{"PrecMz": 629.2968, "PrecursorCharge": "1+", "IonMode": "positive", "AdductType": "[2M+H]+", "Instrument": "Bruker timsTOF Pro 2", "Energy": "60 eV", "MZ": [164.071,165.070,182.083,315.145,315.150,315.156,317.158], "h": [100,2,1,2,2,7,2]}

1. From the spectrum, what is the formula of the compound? C15H20F2N2O3
2. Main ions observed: 164.071 C9H10NO2+
3. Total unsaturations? 6
4. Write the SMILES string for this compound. CCc1nc(O)c(C(=O)N2CCC(O)(C(F)F)CC2)cc1C
